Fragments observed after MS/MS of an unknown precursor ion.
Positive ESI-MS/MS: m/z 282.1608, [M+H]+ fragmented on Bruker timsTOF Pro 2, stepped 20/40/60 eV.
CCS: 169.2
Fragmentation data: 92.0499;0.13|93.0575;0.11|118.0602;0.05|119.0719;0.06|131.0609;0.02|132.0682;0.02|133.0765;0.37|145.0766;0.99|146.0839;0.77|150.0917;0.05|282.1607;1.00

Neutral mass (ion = [M+H]+): 282.1608 - 1.0073 = 281.1535 Da.
How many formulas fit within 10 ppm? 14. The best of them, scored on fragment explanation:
C14H20FN3O2 -1.5 ppm, 96%
C17H19N3O +2.5 ppm, 96%
C7H17F2N9O +4.0 ppm, 93%
C10H16FN9 +8.0 ppm, 94%
C14H23N3OS -9.5 ppm, 96%
Tied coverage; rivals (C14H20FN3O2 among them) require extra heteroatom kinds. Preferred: C17H19N3O, +2.5 ppm, RDBE 10.
Candidate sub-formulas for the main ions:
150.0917 C9H12NO+, loss of C8H8N2
146.0839 C9H10N2+, loss of C8H10NO
145.0766 C9H9N2+, loss of C8H11NO
133.0765 C8H9N2+, loss of C9H11NO
119.0719 C8H9N+, loss of C9H11N2O
93.0575 C6H7N+, loss of C11H13N2O
92.0499 C6H6N+, loss of C11H14N2O
What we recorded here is 2-{4-[({7-methylimidazo[1,2-a]pyridin-3-yl}methyl)amino]phenyl}ethan-1-ol, with formula C17H19N3O and SMILES Cc1ccn2c(CNc3ccc(CCO)cc3)cnc2c1.
